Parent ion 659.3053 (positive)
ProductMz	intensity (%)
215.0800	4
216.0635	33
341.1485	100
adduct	[2M+Na]+
formula	C17H22N2O4
precursor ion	C34H44N4NaO8+
fragments	215.0800 C10H12N2NaO2+
smiles	O=C(CCNC(=O)c1ccccc1)NC1(C(=O)O)CCCCC1
name	1-[3-(phenylformamido)propanamido]cyclohexane-1-carboxylic acid
instrument	Bruker timsTOF Pro 2
collision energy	stepped 20/40/60 eV
ccs	249.3
